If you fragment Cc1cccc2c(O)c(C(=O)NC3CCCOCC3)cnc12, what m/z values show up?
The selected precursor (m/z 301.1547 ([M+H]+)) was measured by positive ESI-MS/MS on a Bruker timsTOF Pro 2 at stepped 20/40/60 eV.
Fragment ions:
strong (>30%): 186.0555 301.1553
medium (5-30%): 81.0705 99.0809 103.0547 116.1074 130.0655 158.0605 185.0713 203.0820
CCS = 171.9
